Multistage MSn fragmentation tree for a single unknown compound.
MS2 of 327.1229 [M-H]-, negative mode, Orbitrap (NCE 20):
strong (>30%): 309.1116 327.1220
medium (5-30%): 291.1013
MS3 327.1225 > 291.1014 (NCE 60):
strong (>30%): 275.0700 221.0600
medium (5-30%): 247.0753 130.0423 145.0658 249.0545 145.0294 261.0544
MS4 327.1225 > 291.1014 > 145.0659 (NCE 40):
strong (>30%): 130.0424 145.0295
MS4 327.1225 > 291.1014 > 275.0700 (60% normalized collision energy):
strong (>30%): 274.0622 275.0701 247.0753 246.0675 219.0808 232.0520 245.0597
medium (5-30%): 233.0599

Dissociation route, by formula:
C19H19O5- -(H4O2)-> C19H15O3- -(C9H6O2)-> C10H9O-
C19H19O5- -(H4O2)-> C19H15O3- -(CH4)-> C18H11O3-
{"formula": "C19H20O5", "smiles": "CC1CC(=O)C2=C(CCC3(O)C2C(=O)c2cccc(O)c2C3O)C1", "name": "Panglimycin C"}
